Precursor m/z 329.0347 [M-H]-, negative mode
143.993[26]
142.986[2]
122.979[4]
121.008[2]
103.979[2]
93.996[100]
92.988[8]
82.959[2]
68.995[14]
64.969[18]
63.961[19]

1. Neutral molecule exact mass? 330.0417
2. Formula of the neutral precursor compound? C11H14ClF3N2O2S
3. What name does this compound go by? {[2-(4-chlorophenyl)ethyl](methyl)sulfamoyl}(2,2,2-trifluoroethyl)amine
4. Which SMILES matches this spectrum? CN(CCc1ccc(Cl)cc1)S(=O)(=O)NCC(F)(F)F
5. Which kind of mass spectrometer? Bruker timsTOF Pro 2
6. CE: 60 eV
7. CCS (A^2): 177.7
